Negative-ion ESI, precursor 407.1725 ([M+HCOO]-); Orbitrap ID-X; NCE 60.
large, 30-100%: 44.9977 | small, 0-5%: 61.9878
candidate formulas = C21H22N4O2 (+0.1 ppm), C14H28F2O8 (-2.6 ppm), C19H27N2O3P (-4.5 ppm), C10H24F2N6O6 (+4.9 ppm); 35 CHNOPSFCl formulas within 5 ppm
formula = C21H22N4O2
smiles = O=C(c1ccc(-n2cnnc2)cc1)N1CCC(C(O)c2ccccc2)CC1
